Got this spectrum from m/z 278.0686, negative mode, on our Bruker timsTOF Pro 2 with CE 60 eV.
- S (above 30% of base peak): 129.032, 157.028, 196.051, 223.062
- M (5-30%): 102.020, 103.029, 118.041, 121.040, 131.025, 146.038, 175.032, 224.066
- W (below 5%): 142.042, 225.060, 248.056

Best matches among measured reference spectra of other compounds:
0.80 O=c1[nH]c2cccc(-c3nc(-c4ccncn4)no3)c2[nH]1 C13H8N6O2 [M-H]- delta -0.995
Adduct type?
[M-H]-
Formulas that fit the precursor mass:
C7H14F4N3O2P (-0.4 ppm), C14H9N5O2 (+0.9 ppm), C8H14ClF4N3O (-1.0 ppm), C8H16F3NO4S (+2.4 ppm), C11H15F2NO3S (+6.5 ppm); 31 CHNOPSFCl formulas within 10 ppm
Best-fit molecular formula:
C14H9N5O2
2D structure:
O=c1[nH]c2cccc(-c3nc(-c4ccncc4)no3)c2[nH]1
